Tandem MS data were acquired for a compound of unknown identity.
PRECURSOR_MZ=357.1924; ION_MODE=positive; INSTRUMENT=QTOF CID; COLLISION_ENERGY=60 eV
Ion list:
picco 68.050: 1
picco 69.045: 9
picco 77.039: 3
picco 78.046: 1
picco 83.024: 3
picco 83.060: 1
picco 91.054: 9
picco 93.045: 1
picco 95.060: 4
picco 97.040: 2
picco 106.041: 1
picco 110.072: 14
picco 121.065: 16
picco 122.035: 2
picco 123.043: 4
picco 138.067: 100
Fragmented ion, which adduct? [M+H]+. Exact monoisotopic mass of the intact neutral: 356.1848. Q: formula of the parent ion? C19H25N4O3+. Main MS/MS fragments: 138.067 C6H8N3O+, 123.043 C7H7O2+, 121.065 C8H9O+, 110.072 C5H8N3+, 95.060 C5H7N2+, 91.054 C7H7+. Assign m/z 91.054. C7H7+. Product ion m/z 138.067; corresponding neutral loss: C13H17NO2. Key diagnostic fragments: 91.054 = benzyl/tropylium; 77.039 = phenyl. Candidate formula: C19H24N4O3. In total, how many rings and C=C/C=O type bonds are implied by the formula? 10. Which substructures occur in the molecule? amide; methoxy; benzene ring; pyrazole. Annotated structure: COc1cccc(CC(NC(=O)C(=O)Nc2cc(C)nn2C)C2CC2)c1.
